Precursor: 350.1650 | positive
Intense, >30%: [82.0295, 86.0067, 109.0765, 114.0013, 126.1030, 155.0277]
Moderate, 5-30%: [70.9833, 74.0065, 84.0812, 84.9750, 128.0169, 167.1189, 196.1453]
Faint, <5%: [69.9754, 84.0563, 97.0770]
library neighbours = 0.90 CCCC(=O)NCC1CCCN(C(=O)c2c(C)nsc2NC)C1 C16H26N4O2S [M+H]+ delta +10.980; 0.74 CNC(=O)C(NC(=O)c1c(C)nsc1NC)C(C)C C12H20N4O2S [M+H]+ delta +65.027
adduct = [M+H]+
candidate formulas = C16H23N5O2S (+1.4 ppm), C12H23N5O7 (-5.8 ppm), C13H24F5N3S (-9.7 ppm); 52 CHNOPSFCl formulas within 10 ppm
formula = C16H23N5O2S
precursor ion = C16H24N5O2S+
smiles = CNc1snc(C)c1C(=O)N1CCCC(c2noc(C(C)C)n2)C1
instrument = Bruker timsTOF Pro 2
collision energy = 60 eV
ccs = 183.6
